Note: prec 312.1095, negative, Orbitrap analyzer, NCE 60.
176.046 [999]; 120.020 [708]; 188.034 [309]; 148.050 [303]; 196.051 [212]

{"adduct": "[M-H]-", "formula": "C15H15N5O3", "smiles": "n1cn(CC(=O)c2ccc(OC)cc2)c(=O)c2nnn(CC)c12"}
